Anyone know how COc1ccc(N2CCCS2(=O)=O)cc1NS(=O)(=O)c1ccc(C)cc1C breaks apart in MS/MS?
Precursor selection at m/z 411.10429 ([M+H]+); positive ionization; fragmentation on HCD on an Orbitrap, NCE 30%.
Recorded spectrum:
TALL [> 30 %]: 242.07188. MEDIUM [5–30 %]: 150.07831 171.05516 185.07085 227.04849 306.13669. SHORT [≤ 5 %]: 319.11179.
